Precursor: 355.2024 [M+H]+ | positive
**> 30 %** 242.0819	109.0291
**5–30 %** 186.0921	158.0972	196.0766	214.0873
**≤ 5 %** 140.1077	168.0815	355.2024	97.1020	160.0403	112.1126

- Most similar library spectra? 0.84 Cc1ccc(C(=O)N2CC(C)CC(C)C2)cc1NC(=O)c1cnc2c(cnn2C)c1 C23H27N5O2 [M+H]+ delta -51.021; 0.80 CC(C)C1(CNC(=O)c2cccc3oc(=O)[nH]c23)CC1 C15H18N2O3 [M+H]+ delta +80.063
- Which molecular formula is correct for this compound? C21H26N2O3
- Write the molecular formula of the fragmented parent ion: C21H27N2O3+
- Which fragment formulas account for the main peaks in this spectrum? 242.0819 C14H12NO3+, 214.0873 C13H12NO2+, 196.0766 C13H10NO+, 186.0921 C12H12NO+, 168.0815 C12H10N+, 158.0972 C11H12N+, 140.1077 C8H14NO+, 109.0291 C6H5O2+
- Putative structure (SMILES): C1(C)CC(C)CN(C(=O)c2ccc(C)c(NC(=O)c3ccoc3C)c2)C1
- Instrument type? Bruker timsTOF Pro 2
- Which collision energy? 40 eV
- CCS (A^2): 189.4
